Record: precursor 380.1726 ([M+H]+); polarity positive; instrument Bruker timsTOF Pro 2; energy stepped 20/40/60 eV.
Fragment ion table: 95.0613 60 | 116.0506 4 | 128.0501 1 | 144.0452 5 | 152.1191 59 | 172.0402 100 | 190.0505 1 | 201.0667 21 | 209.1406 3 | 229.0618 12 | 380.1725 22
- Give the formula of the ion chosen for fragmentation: C20H22N5O3+
- What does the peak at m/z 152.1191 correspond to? C8H14N3+
- Identify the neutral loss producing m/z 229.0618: C8H13N3
- Molecular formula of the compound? C20H21N5O3
- how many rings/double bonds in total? 13
- SMILES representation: Cn1ccnc1CN(C(=O)CNC(=O)c1cnc2ccccc2c1O)C1CC1
- Which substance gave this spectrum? N-cyclopropyl-2-[(4-hydroxyquinolin-3-yl)formamido]-N-[(1-methyl-1H-imidazol-2-yl)methyl]acetamide
